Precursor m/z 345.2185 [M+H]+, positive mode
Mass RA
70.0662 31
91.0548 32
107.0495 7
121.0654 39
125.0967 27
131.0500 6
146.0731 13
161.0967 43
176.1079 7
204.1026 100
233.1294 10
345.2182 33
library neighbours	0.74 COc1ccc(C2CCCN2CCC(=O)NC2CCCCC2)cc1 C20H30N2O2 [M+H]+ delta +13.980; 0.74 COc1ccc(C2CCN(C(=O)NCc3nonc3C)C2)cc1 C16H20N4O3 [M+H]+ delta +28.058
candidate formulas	C15H31F3N2OS (+0.9 ppm), C20H28N2O3 (+3.6 ppm), C17H32N2O3S (-6.2 ppm), C17H29F5O (-7.6 ppm); 26 CHNOPSFCl formulas within 10 ppm
formula	C20H28N2O3
diagnostic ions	91.0548 = benzyl/tropylium, 70.0662 = pyrrolinium (proline/pyrrolidine immonium)
smiles	C=C(C)C1OCCC1CNC(=O)N1CCCC1c1ccccc1OC
name	2-(2-methoxyphenyl)-N-{[2-(prop-1-en-2-yl)oxolan-3-yl]methyl}pyrrolidine-1-carboxamide
instrument	Bruker timsTOF Pro 2
collision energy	20/40/60 eV combined
